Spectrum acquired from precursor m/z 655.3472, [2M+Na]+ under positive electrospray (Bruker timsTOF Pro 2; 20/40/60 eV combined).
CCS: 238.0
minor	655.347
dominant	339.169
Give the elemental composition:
C18H24N2O3
